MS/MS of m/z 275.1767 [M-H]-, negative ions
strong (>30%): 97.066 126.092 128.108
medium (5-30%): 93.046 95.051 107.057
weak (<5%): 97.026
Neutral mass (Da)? 276.1838
Formula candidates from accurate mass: C16H24N2O2 (+0.7 ppm), C9H21FN8O (+6.3 ppm), C14H23F3N2 (+9.6 ppm); 8 CHNOPSFCl formulas within 10 ppm
Formula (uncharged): C16H24N2O2
What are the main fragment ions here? 128.108 C7H14NO-, 126.092 C7H12NO-, 97.066 C6H9O-
Anyone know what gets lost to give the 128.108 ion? C9H9NO
Elucidated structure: C(=O)(NCC1CCCCC1O)NC(C)c1ccccc1
Instrument: Bruker timsTOF Pro 2
Energy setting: 40 eV
CCS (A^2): 170.5
